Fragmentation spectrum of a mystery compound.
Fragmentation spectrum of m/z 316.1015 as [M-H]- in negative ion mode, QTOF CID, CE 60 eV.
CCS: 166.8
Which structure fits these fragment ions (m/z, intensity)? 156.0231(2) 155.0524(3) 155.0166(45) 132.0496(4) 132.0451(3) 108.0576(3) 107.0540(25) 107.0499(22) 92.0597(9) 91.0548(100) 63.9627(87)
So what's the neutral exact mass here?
317.1086
Identify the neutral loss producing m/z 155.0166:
C10H11NO
Elemental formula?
C17H19NO3S
functional_groups:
amide; sulfone; benzene ring
In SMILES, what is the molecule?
Cc1ccc(S(=O)(=O)CCC(=O)Nc2ccccc2C)cc1
